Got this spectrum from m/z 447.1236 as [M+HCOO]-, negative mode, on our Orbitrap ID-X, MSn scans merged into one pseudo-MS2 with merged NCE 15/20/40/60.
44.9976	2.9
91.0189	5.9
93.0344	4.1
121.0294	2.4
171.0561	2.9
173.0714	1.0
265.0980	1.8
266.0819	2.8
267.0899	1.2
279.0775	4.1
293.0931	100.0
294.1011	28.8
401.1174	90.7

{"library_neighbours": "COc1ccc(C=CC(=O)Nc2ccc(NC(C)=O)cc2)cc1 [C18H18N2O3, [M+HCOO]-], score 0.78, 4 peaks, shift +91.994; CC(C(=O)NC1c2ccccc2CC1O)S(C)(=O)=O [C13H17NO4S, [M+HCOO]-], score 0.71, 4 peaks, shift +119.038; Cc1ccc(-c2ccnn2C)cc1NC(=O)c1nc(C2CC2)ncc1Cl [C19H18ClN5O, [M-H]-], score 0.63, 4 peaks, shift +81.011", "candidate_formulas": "C20H28ClFOS2 (0.0 ppm), C19H20FN4O3P (-0.8 ppm), C20H22N2O5S (+1.1 ppm); 85 CHNOPSFCl formulas within 5 ppm", "formula": "C20H22N2O5S", "fragments": "401.1174 C20H21N2O5S-, 293.0931 C17H13N2O3-, 279.0775 C16H11N2O3-, 93.0344 C6H5O-, 91.0189 C6H3O-", "neutral_losses": "CH2O2 (formic acid from the adduct) to 401.1174", "smiles": "CCCS(=O)(=O)N1CCCc2ccc(NC(=O)c3ccc4c(c3)OCO4)cc21"}
